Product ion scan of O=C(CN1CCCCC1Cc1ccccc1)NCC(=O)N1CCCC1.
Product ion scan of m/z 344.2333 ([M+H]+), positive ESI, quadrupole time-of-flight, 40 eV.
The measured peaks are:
strong (>30%): 188.144 [C13H18N+]
medium (5-30%): 84.081 [C5H10N+] 91.055 [C7H7+]
weak (<5%): 115.054 [C9H7+] 129.071 [C10H9+]
